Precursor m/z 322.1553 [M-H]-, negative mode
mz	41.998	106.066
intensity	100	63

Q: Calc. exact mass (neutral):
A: 323.1634
Q: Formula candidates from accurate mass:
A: C11H25N5O4S (-0.5 ppm), C16H25ClF3N (-0.6 ppm), C9H19F2N9O2 (-1.2 ppm), C19H21N3O2 (-2.5 ppm), C10H23FN7O2P (-2.8 ppm); 14 CHNOPSFCl formulas within 5 ppm
Q: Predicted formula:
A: C19H21N3O2
Q: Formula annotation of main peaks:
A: 41.998 CNO-
Q: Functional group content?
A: alcohol; urea; benzene ring; indole
Q: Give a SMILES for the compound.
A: Cc1ccccc1NC(=O)NCC(O)c1ccc2c(ccn2C)c1
Q: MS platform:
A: Orbitrap ID-X
Q: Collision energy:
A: NCE 60%
